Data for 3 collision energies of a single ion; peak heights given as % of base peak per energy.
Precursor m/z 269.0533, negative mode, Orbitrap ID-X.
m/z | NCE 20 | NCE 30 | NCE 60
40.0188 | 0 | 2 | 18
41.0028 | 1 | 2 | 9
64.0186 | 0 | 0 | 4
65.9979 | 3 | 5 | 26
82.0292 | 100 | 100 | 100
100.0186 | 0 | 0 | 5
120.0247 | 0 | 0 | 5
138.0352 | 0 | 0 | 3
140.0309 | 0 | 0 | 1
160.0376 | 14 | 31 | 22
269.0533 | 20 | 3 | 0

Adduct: [M-H]-
Fragments: 160.0376 C7H5F3N-; 82.0292 C4H4NO-; 65.9979 C3NO-; 40.0188 C2H2N-
Formula: C12H9F3N2O2
Smiles: Cc1oncc1C(=O)Nc1ccc(C(F)(F)F)cc1
Name: leflunomide
